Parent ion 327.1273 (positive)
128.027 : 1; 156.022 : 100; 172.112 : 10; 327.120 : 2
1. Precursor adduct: [M+H]+
2. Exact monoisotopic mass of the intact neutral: 326.1201
3. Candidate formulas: C17H18N4OS (-0.3 ppm), C16H22O5S (+3.8 ppm), C14H19FN4O2S (-3.8 ppm); 27 CHNOPSFCl formulas within 5 ppm
4. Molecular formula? C17H18N4OS
5. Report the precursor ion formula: C17H19N4OS+
6. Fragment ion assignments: 172.112 C12H14N+, 156.022 C5H6N3OS+
7. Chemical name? 9-{[(4-methyl-4H-1,2,4-triazol-3-yl)sulfanyl]acetyl}-2,3,4,9-tetrahydro-1H-carbazole
8. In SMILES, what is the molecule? Cn1cnnc1SCC(=O)n1c2c(c3ccccc31)CCCC2
9. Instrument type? Orbitrap ID-X
10. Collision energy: NCE 20
